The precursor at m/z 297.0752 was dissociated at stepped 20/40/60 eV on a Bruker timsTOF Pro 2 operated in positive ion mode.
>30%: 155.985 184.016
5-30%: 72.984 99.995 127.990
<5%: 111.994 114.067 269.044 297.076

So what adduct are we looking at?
[M+H]+
Anyone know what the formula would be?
C12H13ClN4O3
Compound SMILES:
n1c(CNC(=O)c2cnc(OCC)c(Cl)c2)noc1C
